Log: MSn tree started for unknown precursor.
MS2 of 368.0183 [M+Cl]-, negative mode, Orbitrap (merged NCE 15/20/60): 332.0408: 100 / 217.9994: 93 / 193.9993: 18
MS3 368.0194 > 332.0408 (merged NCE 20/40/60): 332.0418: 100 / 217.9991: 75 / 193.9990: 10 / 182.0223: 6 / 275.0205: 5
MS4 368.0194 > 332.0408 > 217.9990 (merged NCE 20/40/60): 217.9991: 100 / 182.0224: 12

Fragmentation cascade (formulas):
C13H11Cl2F3N3O2- -(ClH)-> C13H10ClF3N3O2-
{"formula": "C13H11ClF3N3O2", "smiles": "N(c1ccc(Cl)c(C(F)(F)F)c1)c1cc(=O)n(C)c(=O)n1C"}
